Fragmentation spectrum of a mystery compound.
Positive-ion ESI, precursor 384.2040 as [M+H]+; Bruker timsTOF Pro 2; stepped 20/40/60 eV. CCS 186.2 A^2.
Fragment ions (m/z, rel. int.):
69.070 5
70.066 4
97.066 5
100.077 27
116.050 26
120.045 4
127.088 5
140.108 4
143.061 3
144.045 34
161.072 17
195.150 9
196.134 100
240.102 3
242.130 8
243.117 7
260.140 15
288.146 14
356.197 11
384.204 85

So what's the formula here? C20H25N5O3. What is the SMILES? C1COCC(CNC(=O)c2ccccc2-n2ccnn2)N1C(=O)CCC(=C)C.
